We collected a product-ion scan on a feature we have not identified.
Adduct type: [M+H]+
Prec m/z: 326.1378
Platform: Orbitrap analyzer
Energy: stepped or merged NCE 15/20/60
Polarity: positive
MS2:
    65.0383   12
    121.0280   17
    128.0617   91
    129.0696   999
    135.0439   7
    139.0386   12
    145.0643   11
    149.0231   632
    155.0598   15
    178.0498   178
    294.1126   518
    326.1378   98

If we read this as [M+H]+, the neutral should be 326.1378 - 1.0073 = 325.1305 Da.
Within 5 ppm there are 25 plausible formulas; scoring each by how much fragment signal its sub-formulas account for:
C14H20ClN5O2 -0.1 ppm, 99%
C13H20N5O3P +0.5 ppm, 79%
C17H21F2NOS -2.1 ppm, 98%
C19H19NO4 -2.7 ppm, 99%
C12H19N7O2S -4.8 ppm, 100%
Candidate C19H19NO4 preferred (-2.7 ppm, RDBE 11); candidates such as C12H19N7O2S achieve the same coverage only with more heteroatom kinds.
What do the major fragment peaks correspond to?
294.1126 C18H16NO3+, loss of methanol (CH4O)
178.0498 C9H8NO3+, loss of C10H12O
149.0231 C8H5O3+, loss of C11H15NO
129.0696 C10H9+, loss of C9H11NO4
128.0617 C10H8+, loss of C9H12NO4
The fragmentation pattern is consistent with COC1(CNC(=O)c2ccc3c(c2)OCO3)Cc2ccccc2C1, formula C19H19NO4.
